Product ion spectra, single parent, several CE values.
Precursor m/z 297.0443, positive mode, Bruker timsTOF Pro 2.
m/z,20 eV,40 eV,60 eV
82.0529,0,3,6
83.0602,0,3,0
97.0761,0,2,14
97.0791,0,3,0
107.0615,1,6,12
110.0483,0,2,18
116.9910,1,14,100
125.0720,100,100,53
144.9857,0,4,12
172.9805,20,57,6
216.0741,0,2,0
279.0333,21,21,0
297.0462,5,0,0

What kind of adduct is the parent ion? [M+H]+. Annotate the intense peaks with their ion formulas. 279.0333 C13H9ClFN2O2+; 172.9805 C7H3ClFO2+; 144.9857 C6H3ClFO+; 116.9910 C5H3ClF+; 97.0761 C5H9N2+. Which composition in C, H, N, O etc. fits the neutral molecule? C13H10ClFN2O3. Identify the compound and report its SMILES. Cn1cccc(NC(=O)c2cc(F)cc(Cl)c2O)c1=O.
